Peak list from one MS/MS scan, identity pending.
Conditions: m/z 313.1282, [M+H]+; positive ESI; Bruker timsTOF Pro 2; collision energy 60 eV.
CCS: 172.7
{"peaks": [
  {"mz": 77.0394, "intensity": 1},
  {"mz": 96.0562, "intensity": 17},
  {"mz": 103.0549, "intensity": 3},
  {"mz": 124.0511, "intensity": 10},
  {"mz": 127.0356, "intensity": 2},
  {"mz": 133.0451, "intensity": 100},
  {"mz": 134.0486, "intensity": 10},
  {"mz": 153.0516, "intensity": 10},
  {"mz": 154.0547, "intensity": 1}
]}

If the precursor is [M+H]+, then M = 313.1282 - 1.0073 = 312.1209 Da.
Candidates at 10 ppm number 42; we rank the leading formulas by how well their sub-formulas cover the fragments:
C9H13FN10O2 +0.7 ppm, 100%
C10H17N8O2P -0.9 ppm, 100%
C14H15F3N4O +3.6 ppm, 100%
Coverage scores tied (C14H15F3N4O, C9H13FN10O2); formula set to C14H15F3N4O (+3.6 ppm, RDBE 8).
Fragment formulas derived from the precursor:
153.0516 C9H7F2+, loss of C5H9FN4O
133.0451 C9H6F+, loss of C5H10F2N4O
124.0511 C5H6N3O+, loss of C9H10F3N
96.0562 C4H6N3+, loss of C10H10F3NO
The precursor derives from 2-(3-methyl-1H-1,2,4-triazol-5-yl)-N-{1-[2-(trifluoromethyl)phenyl]ethyl}acetamide (C14H15F3N4O), SMILES Cc1n[nH]c(CC(=O)NC(C)c2ccccc2C(F)(F)F)n1.
